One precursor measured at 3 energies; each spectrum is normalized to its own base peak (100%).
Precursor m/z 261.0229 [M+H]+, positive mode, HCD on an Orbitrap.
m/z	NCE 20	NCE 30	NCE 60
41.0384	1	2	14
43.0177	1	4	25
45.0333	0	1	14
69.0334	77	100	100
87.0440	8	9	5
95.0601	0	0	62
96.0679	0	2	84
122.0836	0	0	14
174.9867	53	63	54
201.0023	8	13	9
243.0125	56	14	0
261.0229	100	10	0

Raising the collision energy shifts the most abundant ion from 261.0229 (C9H14BrN2O2+) to 69.0334 (C4H5O+).
- What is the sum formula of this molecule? C9H13BrN2O2
- Resolved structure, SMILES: Cc1nn(C(C)CC(=O)O)c(C)c1Br
